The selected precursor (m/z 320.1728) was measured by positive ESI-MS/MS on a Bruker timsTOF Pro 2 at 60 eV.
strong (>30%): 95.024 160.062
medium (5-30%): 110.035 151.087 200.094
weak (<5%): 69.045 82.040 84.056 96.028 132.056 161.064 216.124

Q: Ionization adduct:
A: [M+H]+
Q: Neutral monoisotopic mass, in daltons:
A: 319.1644
Q: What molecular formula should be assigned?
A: C15H21N5O3
Q: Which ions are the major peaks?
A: 160.062 C7H6N5+; 110.035 C4H4N3O+; 95.024 C4H3N2O+
Q: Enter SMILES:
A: CC(C)Cn1cc(C(=O)Nc2ccn(C(C)(C)C(=O)O)n2)cn1
